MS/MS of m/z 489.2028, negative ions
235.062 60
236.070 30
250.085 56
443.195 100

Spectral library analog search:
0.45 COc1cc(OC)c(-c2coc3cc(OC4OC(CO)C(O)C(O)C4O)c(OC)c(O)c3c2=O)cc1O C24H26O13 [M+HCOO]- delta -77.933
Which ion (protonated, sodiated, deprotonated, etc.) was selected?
[M+HCOO]-
Proposed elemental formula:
C27H28N2O4
Best-matching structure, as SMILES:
CCOc1ccc(C(CNC(=O)c2ccccc2OC)c2c[nH]c3ccccc23)cc1OC
MS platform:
Orbitrap ID-X
CE:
merged NCE 15/20/60
